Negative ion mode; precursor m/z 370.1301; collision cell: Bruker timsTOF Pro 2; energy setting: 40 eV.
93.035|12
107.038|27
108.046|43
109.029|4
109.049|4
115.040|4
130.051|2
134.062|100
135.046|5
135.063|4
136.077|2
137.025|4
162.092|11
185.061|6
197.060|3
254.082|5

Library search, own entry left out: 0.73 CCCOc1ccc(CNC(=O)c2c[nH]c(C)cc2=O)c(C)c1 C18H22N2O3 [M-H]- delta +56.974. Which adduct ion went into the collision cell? [M-H]-. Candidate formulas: C16H17F4N5O (+1.2 ppm), C20H21NO6 (+1.3 ppm), C14H22FN7S2 (+3.1 ppm), C18H18FN5O3 (-5.4 ppm); 82 CHNOPSFCl formulas within 10 ppm. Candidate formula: C20H21NO6. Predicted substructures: carboxylic acid, amide, benzene ring, morpholine. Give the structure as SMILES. C1C(C(=O)O)OCCN1C(=O)c1ccccc1Oc1ccccc1OCC.
